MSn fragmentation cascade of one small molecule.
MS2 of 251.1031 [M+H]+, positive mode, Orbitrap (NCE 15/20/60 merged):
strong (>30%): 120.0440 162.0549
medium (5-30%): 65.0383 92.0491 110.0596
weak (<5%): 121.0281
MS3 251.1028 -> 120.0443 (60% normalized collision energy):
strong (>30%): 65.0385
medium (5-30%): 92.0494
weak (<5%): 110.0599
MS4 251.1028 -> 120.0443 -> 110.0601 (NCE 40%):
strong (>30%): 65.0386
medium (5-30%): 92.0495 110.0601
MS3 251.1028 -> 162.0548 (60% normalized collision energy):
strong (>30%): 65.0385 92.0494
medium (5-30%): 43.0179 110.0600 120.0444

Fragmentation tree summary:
C12H15N2O4+ -(C5H9NO3)-> C7H6NO+
C12H15N2O4+ -(C3H7NO2)-> C9H8NO2+
1. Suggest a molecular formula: C12H14N2O4
2. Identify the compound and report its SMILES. CC(=O)Nc1ccc(C(=O)N(C)CC(=O)O)cc1
